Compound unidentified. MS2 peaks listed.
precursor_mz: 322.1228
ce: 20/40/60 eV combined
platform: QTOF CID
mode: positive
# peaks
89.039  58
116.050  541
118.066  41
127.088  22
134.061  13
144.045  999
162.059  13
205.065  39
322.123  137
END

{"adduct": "[M+H]+", "precursor_ion": "C15H20N3O3S+", "fragments": "144.045 C9H6NO+, 118.066 C8H8N+, 116.050 C8H6N+", "formula": "C15H19N3O3S", "rdbe": "8", "groups": "amide; sulfonamide; benzene ring; indole; pyrrolidine", "smiles": "CS(=O)(=O)N1CCCC1CNC(=O)c1cccc2cc[nH]c12", "name": "N-{[(2R)-1-methanesulfonylpyrrolidin-2-yl]methyl}-1H-indole-7-carboxamide"}
